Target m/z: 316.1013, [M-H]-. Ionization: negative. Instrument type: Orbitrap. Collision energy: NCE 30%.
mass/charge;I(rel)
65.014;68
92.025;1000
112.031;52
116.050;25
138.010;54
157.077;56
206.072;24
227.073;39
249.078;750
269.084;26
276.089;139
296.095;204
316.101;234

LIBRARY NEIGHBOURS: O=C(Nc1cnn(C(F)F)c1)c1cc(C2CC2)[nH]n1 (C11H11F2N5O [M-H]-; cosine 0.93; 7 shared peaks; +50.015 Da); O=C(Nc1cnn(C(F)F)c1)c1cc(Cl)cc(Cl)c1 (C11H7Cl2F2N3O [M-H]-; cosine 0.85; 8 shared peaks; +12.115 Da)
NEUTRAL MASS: 317.1088
FORMULA: C15H13F2N5O
SMILES: Cc1nn(-c2ccccc2)cc1C(=O)Nc1cnn(C(F)F)c1
NAME: N-[1-(difluoromethyl)-1H-pyrazol-4-yl]-3-methyl-1-phenyl-1H-pyrazole-4-carboxamide
